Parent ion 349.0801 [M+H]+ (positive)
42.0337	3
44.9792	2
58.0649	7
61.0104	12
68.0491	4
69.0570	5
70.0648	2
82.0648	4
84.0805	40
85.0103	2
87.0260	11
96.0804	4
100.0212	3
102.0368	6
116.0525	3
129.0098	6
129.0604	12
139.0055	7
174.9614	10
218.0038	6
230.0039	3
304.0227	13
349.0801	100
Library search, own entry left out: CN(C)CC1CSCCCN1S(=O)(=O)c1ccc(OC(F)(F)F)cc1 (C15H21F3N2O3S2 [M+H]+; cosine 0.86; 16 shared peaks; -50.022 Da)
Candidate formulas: C13H17ClN2O7 (+1.1 ppm), C14H21ClN2O2S2 (-1.4 ppm), C14H13ClN6O3 (-2.7 ppm), C16H16ClF3O3 (-3.4 ppm), C11H12F3N6O2P (+4.8 ppm); 60 CHNOPSFCl formulas within 5 ppm
Best-fit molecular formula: C14H21ClN2O2S2
Which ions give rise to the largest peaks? 304.0227 C12H15ClNO2S2+; 129.0604 C6H11NS+; 87.0260 C4H7S+; 84.0805 C5H10N+; 61.0104 C2H5S+
Which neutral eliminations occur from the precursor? C2H7N (dimethylamine or ethylamine) to 304.0227
DBE: 5
Structure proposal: O=S(=O)(c1cccc(Cl)c1)N1CCCSCC1CN(C)C
Instrument: Orbitrap ID-X
Collision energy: stepped or merged NCE 20/45/60
